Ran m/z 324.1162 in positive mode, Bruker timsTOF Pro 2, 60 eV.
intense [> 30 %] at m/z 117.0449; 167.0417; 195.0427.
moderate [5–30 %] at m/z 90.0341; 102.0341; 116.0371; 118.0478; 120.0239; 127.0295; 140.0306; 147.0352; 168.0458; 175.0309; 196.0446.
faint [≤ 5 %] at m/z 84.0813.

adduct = [M+H]+
formula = C15H15F2N3O3
smiles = C(=O)(O)C1CCCCN1C(=O)c1ccc2[nH]c(C(F)F)nc2c1
